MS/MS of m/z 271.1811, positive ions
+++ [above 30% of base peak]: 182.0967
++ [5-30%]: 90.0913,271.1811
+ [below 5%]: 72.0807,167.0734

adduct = [M+H]+
candidate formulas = C9H24ClFN6 (+1.2 ppm), C14H23FN2O2 (-2.0 ppm), C17H22N2O (+2.3 ppm), C15H27O2P (-3.9 ppm), C7H23FN8S (-4.5 ppm); 7 CHNOPSFCl formulas within 5 ppm
formula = C17H22N2O
fragments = 182.0967 C13H12N+, 90.0913 C4H12NO+
smiles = CN(C)CCOC(C)(c1ccccc1)c1ccccn1
name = UNII-WC177DTO9Q
instrument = Orbitrap ID-X
collision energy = NCE 15%
